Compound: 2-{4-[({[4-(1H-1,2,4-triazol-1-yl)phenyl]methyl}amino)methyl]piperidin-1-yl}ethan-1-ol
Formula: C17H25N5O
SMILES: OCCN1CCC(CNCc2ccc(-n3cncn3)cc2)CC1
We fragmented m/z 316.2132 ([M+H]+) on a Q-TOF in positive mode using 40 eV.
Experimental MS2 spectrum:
158.0721 / 23 (C9H8N3+), 142.1235 / 100 (C8H16NO+), 131.0616 / 11, 104.0502 / 11 (C7H6N+), 98.0971 / 7 (C6H12N+)
Collision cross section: 170.4
